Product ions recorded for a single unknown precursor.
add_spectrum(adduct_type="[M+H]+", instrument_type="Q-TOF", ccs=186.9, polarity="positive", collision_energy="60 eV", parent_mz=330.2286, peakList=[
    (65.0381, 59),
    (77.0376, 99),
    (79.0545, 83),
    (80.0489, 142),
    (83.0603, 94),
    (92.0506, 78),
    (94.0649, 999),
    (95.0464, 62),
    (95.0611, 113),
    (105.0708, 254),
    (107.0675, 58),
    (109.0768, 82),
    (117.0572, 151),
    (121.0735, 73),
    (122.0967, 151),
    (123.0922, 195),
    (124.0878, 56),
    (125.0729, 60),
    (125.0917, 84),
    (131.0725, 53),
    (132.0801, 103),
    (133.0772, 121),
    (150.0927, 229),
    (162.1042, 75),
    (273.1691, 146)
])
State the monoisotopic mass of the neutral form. 329.2216
Which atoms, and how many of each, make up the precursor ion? C18H28N5O+
For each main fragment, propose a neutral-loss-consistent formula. 150.0927 C9H12NO+; 105.0708 C8H9+; 94.0649 C6H8N+
Fragment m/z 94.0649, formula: C6H8N+
The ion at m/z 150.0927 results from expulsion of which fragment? C9H16N4
Which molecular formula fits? C18H27N5O
rdbe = 8
Substructure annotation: amide, secondary amine, tertiary amine, piperidine, pyrrolidine, imidazole
In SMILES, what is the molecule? CN1CC(NC(=O)C23CC4CCC(N4)C2C3)C(c2cncn2C)C1
